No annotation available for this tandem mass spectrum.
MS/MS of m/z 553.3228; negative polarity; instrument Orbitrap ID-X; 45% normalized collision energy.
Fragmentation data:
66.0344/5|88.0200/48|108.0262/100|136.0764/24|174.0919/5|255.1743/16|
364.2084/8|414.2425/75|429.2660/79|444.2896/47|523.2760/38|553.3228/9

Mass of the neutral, [M-H]- basis: 553.3228 + 1.0073 = 554.3301 Da
Tolerance 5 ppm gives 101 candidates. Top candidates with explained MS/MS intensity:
C27H45F2N6O2P -1.6 ppm, 100%
C28H45ClF2N6O -1.9 ppm, 100%
C33H44F2N2O3 -3.5 ppm, 100%
Rather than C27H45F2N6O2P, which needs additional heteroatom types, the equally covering C33H44F2N2O3 is selected (-3.5 ppm, RDBE 12).
Formulas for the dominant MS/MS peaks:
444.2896 C30H38NO2-, loss of C3H5F2NO
429.2660 C29H35NO2-, loss of C4H8F2NO
414.2425 C28H32NO2-, loss of C5H11F2NO
108.0262 C3H4F2NO-, loss of C30H39NO2
88.0200 C3H3FNO-, loss of C30H40FNO2
Parts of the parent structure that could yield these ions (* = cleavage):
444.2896 *C12CCC(C)(C)CC1C1C(=O)C=C3C4(C)C=C(C#N)C(=O)C(C)(C)C4CCC3(C)C1(C)CC2
108.0262 *NC(=O)C(C)(F)F
So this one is Omaveloxolone, C33H44F2N2O3, with SMILES CC1(C)CCC2(NC(=O)C(C)(F)F)CCC3(C)C(C(=O)C=C4C5(C)C=C(C#N)C(=O)C(C)(C)C5CCC43C)C2C1.
